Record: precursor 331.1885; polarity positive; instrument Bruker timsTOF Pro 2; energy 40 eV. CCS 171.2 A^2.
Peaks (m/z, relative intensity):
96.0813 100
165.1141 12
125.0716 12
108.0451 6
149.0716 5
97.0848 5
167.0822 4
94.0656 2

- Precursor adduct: [M+H]+
- What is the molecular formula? C16H22N6O2
- What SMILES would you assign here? CC(=O)NCc1cc(OC2CCN(CCn3cncn3)C2)ccn1
- Assigned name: N-{[4-({1-[2-(1H-1,2,4-triazol-1-yl)ethyl]pyrrolidin-3-yl}oxy)pyridin-2-yl]methyl}acetamide
